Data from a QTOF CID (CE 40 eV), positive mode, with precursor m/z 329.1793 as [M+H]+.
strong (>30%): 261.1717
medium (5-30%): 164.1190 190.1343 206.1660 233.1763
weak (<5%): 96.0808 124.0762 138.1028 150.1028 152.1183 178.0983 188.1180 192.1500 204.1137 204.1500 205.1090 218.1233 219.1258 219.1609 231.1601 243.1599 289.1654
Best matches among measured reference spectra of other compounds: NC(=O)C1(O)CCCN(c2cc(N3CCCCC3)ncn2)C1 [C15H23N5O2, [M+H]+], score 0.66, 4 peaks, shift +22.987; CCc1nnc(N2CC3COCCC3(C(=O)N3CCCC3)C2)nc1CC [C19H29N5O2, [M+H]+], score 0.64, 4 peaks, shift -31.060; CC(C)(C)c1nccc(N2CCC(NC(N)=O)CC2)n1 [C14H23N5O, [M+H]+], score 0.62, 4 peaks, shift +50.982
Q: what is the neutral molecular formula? C15H22F2N4O2
Annotate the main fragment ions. 233.1763 C13H21N4+; 219.1609 C12H19N4+; 192.1500 C11H18N3+; 190.1343 C11H16N3+
Inferred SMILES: O=C(COC(F)F)N1CCCC(c2nnc3n2CCCCC3)C1
